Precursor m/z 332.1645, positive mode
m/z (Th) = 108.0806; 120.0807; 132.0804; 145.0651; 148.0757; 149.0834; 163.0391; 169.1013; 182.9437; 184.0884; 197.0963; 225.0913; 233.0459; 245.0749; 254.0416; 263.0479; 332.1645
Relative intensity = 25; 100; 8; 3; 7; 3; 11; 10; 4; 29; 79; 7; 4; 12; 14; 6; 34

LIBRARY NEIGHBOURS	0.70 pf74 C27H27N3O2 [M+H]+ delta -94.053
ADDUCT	[M+H]+
FORMULA	C22H21NO2
GROUPS	amide; benzene ring
SMILES	Cc1ccc(-c2ccc(OCC(=O)Nc3cccc(C)c3)cc2)cc1
INSTRUMENT	Orbitrap ID-X
COLLISION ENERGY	NCE 20%
